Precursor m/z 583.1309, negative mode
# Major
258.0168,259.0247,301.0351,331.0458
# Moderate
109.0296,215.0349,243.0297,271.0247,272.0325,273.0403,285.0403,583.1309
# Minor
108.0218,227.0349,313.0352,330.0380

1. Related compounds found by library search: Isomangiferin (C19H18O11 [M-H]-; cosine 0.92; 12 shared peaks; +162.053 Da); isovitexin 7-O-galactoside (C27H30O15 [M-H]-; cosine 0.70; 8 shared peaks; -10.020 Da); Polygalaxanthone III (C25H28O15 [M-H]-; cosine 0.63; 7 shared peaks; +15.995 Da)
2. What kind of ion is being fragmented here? [M-H]-
3. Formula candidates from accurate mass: C26H23F2N6O6P (-0.5 ppm), C25H28O16 (+0.8 ppm), C28H27ClFN4O5P (-1.7 ppm), C17H26FN8O12P (-1.7 ppm), C41H25ClS (+2.8 ppm); 446 CHNOPSFCl formulas within 5 ppm
4. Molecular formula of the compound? C25H28O16
5. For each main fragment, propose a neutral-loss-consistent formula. 331.0458 C16H11O8-, 301.0351 C15H9O7-, 273.0403 C14H9O6-, 272.0325 C14H8O6-, 271.0247 C14H7O6-, 259.0247 C13H7O6-, 258.0168 C13H6O6-, 243.0297 C13H7O5-
6. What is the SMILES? c1c(O)c(C2OC(CO)C(O)C(O)C2O)c(O)c2c(=O)c3cc(OC4OC(CO)C(O)C(O)C4O)c(O)cc3oc12
7. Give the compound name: Neomangiferin
8. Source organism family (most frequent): Gentianaceae
9. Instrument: Orbitrap ID-X, MSn scans merged into one pseudo-MS2
10. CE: stepped or merged NCE 20/40/45/60
